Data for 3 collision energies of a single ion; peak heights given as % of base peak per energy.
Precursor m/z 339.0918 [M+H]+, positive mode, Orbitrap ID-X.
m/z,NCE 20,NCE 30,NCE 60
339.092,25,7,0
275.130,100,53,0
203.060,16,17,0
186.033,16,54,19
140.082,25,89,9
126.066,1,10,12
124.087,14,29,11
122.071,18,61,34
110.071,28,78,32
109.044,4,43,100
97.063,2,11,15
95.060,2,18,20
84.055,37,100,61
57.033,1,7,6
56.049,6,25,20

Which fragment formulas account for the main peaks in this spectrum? 203.060 C6H11N4O2S+; 186.033 C6H8N3O2S+; 109.044 C7H6F+; 84.055 C3H6N3+; 56.049 C3H6N+
Suggest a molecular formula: C14H15FN4O3S
SMILES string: Cn1cnnc1S(=O)(=O)C1CN(C(=O)Cc2ccc(F)cc2)C1
